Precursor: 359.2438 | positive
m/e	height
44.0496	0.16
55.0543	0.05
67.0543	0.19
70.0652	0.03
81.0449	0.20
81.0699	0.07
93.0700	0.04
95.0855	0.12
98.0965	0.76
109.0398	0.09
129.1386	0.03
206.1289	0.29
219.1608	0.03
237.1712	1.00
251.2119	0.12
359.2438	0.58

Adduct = [M+H]+
Formula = C20H30N4O2
Fragments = 237.1712 C12H21N4O+; 206.1289 C11H16N3O+; 98.0965 C6H12N+; 81.0449 C4H5N2+; 67.0543 C5H7+
Smiles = [nH]1nccc1CC(=O)N1CCCC(N(C)C(=O)C2CC3(CCC3)C2)CC1
Instrument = Orbitrap ID-X
Collision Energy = stepped or merged NCE 20/30/60
